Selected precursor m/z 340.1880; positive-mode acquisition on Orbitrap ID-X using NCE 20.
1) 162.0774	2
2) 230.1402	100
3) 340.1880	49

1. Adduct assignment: [M+H]+
2. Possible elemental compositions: C17H21N7O (-0.1 ppm), C9H22F5N7O (+0.4 ppm), C15H26N5O2P (-5.0 ppm); 18 CHNOPSFCl formulas within 5 ppm
3. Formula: C17H21N7O
4. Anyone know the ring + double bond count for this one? 11
5. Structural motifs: piperidine, pyrimidine
6. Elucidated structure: Cc1cc(OCC2CCN(c3cc(C)nc4ncnn34)CC2)ncn1
